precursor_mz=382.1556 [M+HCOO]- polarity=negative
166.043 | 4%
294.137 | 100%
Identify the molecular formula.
C17H24ClN3O2
Q: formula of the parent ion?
C18H25ClN3O4-
Q: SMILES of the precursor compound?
C(=O)(CN(C)C(C)=O)NC1CCN(Cc2ccc(Cl)cc2)CC1
Instrument:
Bruker timsTOF Pro 2
Collision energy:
40 eV
Collision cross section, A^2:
198.8
